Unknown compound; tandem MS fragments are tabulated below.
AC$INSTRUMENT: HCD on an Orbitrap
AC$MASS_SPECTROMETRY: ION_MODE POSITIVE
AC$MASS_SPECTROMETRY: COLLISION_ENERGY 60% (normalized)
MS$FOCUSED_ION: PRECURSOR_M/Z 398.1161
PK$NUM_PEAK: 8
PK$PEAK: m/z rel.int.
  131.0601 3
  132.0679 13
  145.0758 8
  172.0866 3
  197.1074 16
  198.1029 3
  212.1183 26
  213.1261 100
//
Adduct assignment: [M+H]+
Formula: C20H19N3O4S
Top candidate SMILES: O=S(=O)(Nc1ccccc1-c1cn2c(n1)CCCC2)c1ccc2c(c1)OCO2
